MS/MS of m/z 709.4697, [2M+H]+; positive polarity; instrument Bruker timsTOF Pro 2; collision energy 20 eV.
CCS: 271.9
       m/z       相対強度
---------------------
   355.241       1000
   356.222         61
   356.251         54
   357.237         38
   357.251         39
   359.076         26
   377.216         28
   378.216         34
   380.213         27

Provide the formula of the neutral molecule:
C22H30N2O2
